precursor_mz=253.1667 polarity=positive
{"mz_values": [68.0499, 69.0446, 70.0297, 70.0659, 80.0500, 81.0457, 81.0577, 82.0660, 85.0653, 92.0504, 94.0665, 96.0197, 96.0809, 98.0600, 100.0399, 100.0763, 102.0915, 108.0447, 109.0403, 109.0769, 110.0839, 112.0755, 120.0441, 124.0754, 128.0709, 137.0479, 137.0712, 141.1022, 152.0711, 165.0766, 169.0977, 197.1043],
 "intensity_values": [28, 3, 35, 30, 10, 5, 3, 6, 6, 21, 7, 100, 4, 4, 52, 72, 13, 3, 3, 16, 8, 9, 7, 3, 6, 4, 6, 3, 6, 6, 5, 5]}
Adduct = [M+H]+
Formula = C12H20N4O2
Precursor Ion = C12H21N4O2+
Fragments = 100.0763 C5H10NO+, 100.0399 C4H6NO2+, 96.0197 C3H2N3O+
Diagnostic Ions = 70.0659 = pyrrolinium (proline/pyrrolidine immonium)
Smiles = COC1CCN(C(=O)c2cn(C(C)(C)C)nn2)C1
Instrument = Bruker timsTOF Pro 2
Collision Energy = 40 eV
Ccs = 159.6
